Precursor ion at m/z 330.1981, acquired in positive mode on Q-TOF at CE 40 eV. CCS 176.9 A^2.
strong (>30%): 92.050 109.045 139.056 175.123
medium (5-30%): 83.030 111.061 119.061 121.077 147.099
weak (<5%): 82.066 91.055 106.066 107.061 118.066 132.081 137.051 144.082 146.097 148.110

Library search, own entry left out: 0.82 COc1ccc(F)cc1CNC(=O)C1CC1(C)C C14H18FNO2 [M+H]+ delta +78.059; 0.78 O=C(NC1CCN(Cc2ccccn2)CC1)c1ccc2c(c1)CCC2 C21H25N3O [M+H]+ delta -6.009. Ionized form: [M+H]+. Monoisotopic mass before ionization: 329.1903. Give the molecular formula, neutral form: C19H24FN3O. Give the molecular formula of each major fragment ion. 175.123 C11H15N2+; 139.056 C8H8FO+; 121.077 C7H9N2+; 119.061 C7H7N2+; 111.061 C7H8F+; 109.045 C7H6F+; 92.050 C6H6N+; 83.030 C5H4F+. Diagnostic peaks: 109.045 = fluorobenzyl. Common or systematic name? N-[(5-fluoro-2-methoxyphenyl)methyl]-1-[(pyridin-4-yl)methyl]piperidin-4-amine. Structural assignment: COc1ccc(F)cc1CNC1CCN(Cc2ccncc2)CC1.
